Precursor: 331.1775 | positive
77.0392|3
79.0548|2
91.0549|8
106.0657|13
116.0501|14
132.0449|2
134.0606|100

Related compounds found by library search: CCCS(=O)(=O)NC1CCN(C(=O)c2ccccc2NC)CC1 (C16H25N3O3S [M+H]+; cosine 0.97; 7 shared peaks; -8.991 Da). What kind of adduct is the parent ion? [M+H]+. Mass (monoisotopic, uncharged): 330.1692. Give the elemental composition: C17H22N4O3. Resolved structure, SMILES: CNc1ccccc1C(=O)N1CCOC(c2nnc(C(C)C)o2)C1. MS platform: Bruker timsTOF Pro 2. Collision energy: 40 eV. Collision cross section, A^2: 174.2.
